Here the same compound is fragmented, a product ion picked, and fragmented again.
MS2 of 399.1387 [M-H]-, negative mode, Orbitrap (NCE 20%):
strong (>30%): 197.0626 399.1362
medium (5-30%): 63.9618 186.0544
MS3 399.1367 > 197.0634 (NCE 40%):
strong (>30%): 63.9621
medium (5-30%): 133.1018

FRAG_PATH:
C21H23N2O4S- -(C11H10N2O2)-> C10H13O2S-
Question: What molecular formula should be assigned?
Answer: C21H24N2O4S
Question: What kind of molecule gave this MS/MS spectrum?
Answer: Benzenesulfonamides
Question: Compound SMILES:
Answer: Cc1cc(C)c(C)c(S(=O)(=O)NC(Cc2c[nH]c3ccccc23)C(=O)O)c1C
